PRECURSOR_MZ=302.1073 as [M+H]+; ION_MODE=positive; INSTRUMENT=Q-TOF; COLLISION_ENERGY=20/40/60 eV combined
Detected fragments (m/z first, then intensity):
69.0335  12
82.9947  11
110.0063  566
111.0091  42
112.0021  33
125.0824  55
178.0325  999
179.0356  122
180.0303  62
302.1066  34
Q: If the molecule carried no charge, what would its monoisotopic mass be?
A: 301.0997
Q: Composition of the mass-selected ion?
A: C14H16N5OS+
Q: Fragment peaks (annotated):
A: 178.0325 C9H8NOS+, 125.0824 C5H9N4+
Q: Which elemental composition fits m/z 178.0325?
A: C9H8NOS+
Q: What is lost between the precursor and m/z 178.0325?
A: C5H8N4
Q: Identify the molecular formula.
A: C14H15N5OS
Q: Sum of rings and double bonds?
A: 10
Q: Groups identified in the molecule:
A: tertiary amine; thiophene
Q: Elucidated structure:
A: Cc1oc(-c2ccsc2)nc1CN1CCn2ncnc2C1
Q: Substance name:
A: 5-methyl-2-(thiophen-3-yl)-4-({5H,6H,7H,8H-[1,2,4]triazolo[1,5-a]pyrazin-7-yl}methyl)-1,3-oxazole
